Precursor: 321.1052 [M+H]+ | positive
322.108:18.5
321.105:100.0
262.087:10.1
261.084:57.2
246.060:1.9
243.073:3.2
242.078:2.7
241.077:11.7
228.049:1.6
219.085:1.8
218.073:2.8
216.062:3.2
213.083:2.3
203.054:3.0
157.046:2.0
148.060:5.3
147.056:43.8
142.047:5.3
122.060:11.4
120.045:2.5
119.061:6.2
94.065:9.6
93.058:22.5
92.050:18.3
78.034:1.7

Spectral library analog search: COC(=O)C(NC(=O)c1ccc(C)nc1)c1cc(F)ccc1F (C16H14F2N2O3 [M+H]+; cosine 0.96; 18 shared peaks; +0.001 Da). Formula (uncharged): C16H14F2N2O3. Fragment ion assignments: 261.084 C14H11F2N2O+, 241.077 C14H10FN2O+, 147.056 C8H7N2O+, 93.058 C6H7N+, 92.050 C6H6N+. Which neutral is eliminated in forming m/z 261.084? C2H4O2. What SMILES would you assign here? COC(=O)C(NC(=O)c1cncc(C)c1)c1ccc(F)cc1F. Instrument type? Bruker timsTOF Pro 2. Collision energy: 20/40/60 eV combined. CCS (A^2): 179.4.
